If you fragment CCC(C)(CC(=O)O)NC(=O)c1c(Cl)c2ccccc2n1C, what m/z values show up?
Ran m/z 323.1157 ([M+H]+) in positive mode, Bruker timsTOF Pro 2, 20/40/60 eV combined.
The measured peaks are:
305.1063:4 263.0954:6 209.0489:40 192.0226:100 166.0432:4 164.0275:18 131.0739:5 123.0007:48 97.0656:3
Ion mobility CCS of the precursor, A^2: 171.4
